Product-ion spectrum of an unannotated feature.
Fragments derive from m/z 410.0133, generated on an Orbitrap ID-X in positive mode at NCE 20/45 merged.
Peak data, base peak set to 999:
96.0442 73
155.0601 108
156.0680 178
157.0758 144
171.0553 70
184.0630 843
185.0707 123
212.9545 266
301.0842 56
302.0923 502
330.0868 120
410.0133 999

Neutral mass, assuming [M+H]+: 410.0133 - 1.0073 = 409.0060 Da.
Allowing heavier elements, C19H12BrN3O3 fits at -0.4 ppm (RDBE 15).
Which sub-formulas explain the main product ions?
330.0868 C19H12N3O3+, loss of hydrogen bromide (BrH)
302.0923 C18H12N3O2+, loss of CHBrO
185.0707 C11H9N2O+, loss of C8H4BrNO2
184.0630 C11H8N2O+, loss of C8H5BrNO2
157.0758 C10H9N2+, loss of C9H4BrNO3
156.0680 C10H8N2+, loss of C9H5BrNO3
155.0601 C10H7N2+, loss of C9H6BrNO3
Substructure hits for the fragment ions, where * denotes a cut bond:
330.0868 *c1cc2c(cc1C=Nc1c(-c3ccco3)nc3ccccn13)OCO2
185.0707 *c1c(-c2ccco2)nc2ccccn12
184.0630 *c1c(-c2ccco2)nc2ccccn12
Our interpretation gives N-[(6-bromo-1,3-benzodioxol-5-yl)methylene]-N-[2-(2-furyl)imidazo[1,2-a]pyridin-3-yl]amine (C19H12BrN3O3): Brc1cc2c(cc1C=Nc1c(-c3ccco3)nc3ccccn13)OCO2
